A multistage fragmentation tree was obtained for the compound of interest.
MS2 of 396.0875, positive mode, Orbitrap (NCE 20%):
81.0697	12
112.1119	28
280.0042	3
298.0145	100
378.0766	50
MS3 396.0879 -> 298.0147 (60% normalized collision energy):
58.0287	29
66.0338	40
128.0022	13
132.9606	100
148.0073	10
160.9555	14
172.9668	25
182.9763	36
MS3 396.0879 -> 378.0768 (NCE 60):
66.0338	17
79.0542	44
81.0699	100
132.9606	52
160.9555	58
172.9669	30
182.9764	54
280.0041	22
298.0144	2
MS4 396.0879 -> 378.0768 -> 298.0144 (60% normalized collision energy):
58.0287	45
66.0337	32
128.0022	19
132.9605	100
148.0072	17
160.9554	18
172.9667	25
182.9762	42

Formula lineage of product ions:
C18H20Cl2N3O3+ -(C6H10O)-> C12H10Cl2N3O2+
C18H20Cl2N3O3+ -(H2O)-> C18H18Cl2N3O2+ -(C6H8)-> C12H10Cl2N3O2+
Which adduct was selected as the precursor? [M+H]+. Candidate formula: C18H19Cl2N3O3. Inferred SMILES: CN(CC1(O)CCCC1)C(=O)c1ccc(Oc2cccc(Cl)c2Cl)nn1.
